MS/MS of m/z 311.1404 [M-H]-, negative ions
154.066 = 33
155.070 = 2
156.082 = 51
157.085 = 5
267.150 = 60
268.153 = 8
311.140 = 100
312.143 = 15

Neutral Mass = 312.1474
Formula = C18H20N2O3
Fragments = 267.150 C17H19N2O-, 156.082 C11H10N-, 154.066 C11H8N-
Neutral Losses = CO2 (carbon dioxide) to 267.150
Smiles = Cn1c(C(=O)N2CCC(C)(C(=O)O)C2)ccc1-c1ccccc1
Instrument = Bruker timsTOF Pro 2
Collision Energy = 20/40/60 eV combined
Ccs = 178.9
